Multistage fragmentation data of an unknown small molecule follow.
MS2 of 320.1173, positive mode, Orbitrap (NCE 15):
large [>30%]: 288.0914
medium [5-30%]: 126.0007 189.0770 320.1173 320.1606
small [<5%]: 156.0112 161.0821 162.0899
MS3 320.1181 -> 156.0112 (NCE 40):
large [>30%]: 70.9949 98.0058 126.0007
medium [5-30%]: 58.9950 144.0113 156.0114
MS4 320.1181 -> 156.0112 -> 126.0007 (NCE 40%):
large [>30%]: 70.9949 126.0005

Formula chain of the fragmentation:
C14H18N5O2S+ -(C8H12N4)-> C6H6NO2S+ -(CH2O)-> C5H4NOS+
{"adduct": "[M+H]+", "formula": "C14H17N5O2S", "smiles": "COCc1ncsc1C(=O)N1CCN(c2cnccn2)CC1"}
